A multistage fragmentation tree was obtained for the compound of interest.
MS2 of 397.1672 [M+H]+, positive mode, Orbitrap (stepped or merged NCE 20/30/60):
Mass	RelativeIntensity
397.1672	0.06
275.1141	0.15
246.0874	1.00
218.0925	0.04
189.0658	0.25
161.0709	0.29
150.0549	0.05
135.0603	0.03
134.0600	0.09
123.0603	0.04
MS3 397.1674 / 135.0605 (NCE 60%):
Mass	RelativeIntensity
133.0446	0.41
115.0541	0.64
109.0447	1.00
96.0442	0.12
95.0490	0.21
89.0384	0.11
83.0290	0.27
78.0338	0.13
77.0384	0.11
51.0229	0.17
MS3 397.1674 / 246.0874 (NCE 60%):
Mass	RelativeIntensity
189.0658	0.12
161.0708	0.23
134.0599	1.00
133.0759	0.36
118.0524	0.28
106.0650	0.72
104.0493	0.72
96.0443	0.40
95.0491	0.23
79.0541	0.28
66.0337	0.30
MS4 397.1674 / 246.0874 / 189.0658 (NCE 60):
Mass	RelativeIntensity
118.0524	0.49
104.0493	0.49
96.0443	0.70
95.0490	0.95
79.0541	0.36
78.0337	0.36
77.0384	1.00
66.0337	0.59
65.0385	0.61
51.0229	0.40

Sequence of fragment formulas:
C21H22FN4O3+, minus C12H14N4O3 gives C9H8F+
C21H22FN4O3+, minus C9H10FN gives C12H12N3O3+, minus C2H3NO gives C10H9N2O2+
FORMULA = C21H21FN4O3
SMILES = Cn1c(=O)c2c(CC)c(C(=O)N3CCC3c3cccc(F)c3)cnc2n(C)c1=O
